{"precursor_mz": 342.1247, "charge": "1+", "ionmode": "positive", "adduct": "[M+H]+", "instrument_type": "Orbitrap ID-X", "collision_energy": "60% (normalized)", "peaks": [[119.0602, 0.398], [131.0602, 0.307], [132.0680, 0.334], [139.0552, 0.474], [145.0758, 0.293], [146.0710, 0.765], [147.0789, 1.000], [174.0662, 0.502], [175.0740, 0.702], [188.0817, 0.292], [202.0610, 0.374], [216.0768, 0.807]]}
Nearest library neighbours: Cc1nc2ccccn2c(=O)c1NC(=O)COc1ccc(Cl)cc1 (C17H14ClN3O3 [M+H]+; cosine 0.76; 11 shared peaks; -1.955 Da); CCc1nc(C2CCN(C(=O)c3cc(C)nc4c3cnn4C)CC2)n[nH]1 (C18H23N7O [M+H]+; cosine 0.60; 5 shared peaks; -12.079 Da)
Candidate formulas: C18H16FN3O3 (-0.4 ppm), C11H21F5NO3P (-1.5 ppm), C15H17F2N3O4 (-3.8 ppm); 33 CHNOPSFCl formulas within 5 ppm
What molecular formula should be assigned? C18H16FN3O3
Number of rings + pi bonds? 12
Structure, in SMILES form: Cc1nc2ccccn2c(=O)c1NC(=O)C(C)Oc1ccccc1F
